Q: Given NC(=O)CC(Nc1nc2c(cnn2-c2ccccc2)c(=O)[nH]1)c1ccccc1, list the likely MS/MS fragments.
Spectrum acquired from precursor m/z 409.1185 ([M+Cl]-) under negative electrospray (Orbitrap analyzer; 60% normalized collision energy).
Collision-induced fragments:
226.0728 1.00, 141.0452 0.23, 65.0140 0.14, 183.0669 0.09, 65.9980 0.07, 184.0509 0.04, 158.0717 0.04
